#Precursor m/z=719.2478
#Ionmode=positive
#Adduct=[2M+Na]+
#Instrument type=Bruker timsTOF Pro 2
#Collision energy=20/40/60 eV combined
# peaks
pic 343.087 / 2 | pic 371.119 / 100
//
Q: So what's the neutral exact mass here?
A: 348.1285
Q: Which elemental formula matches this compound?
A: C18H18F2N2O3
